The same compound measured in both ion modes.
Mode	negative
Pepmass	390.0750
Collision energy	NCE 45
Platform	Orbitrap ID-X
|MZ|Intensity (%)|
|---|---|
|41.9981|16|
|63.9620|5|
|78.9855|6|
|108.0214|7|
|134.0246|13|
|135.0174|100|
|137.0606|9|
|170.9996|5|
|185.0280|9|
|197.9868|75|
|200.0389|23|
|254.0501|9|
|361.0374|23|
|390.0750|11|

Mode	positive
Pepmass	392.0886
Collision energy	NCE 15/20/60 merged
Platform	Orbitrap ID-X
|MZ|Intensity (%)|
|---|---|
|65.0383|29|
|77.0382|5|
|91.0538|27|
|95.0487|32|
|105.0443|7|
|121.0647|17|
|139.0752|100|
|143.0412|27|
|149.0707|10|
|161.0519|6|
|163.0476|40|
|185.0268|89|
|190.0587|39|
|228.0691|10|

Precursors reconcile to 391.0823 from 390.0750 as [M-H]-, 391.0813 from 392.0886 as [M+H]+.
Formula: C15H16F3N3O4S
Fragments: from the [M+H]+ precursor, 190.0587 C7H7F3N3+, 185.0268 C8H9O3S+, 163.0476 C6H6F3N2+, 95.0487 C6H7O+, 65.0383 C5H5+
Smiles: CCOc1cccc(S(=O)(=O)NC(=O)C(C)n2ccc(C(F)(F)F)n2)c1
